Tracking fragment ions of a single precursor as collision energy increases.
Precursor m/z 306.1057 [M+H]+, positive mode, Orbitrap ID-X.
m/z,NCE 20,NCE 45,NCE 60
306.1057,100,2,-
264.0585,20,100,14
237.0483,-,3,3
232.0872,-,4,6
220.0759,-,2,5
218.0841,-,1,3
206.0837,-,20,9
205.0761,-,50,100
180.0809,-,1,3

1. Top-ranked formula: C18H15N3S
2. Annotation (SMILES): CCCSc1nnc2c3ccccc3c3ccccc3c2n1
3. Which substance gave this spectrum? 3-(propylthio)phenanthro[9,10-e][1,2,4]triazine
